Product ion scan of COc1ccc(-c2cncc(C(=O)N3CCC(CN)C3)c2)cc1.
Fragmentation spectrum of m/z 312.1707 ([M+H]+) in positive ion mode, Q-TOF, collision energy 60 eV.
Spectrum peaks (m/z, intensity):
abundant (30-100%): m/z 141.058; 169.053
less abundant (5-30%): m/z 114.047; 142.042; 127.055; 128.062; 140.050; 157.066; 184.076; 143.074; 154.066; 158.063; 171.069; 153.058; 115.055; 152.050
